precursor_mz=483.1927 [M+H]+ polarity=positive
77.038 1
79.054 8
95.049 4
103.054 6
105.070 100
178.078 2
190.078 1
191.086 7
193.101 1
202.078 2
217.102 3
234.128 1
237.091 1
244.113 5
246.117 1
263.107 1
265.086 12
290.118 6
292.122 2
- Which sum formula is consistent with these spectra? C29H26N2O5
- What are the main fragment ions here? 290.118 C19H16NO2+; 244.113 C18H14N+; 191.086 C15H11+; 105.070 C8H9+; 103.054 C8H7+; 79.054 C6H7+
- IHD? 18
- Connectivity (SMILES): Cc1noc(-c2ccc(-c3ccc(C4(C(=O)O)CC4)cc3)cc2)c1NC(=O)OC(C)c1ccccc1
- Which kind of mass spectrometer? Orbitrap ID-X
- Energy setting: NCE 60%
